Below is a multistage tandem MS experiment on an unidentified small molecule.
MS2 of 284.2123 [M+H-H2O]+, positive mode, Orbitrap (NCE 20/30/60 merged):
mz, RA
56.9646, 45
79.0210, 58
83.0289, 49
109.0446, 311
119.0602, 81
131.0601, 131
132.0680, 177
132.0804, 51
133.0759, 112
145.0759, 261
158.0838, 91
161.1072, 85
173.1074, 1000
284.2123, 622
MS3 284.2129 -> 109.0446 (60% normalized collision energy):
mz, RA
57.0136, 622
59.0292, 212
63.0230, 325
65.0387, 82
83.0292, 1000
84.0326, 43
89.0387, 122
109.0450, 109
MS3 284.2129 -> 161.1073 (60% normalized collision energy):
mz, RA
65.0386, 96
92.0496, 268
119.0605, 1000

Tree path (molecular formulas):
C18H26N3+ -(C8H13N)-> C10H13N2+
Formula: C18H27N3O
Smiles: CCCn1c(CNCC2(O)CCCCC2)nc2ccccc21
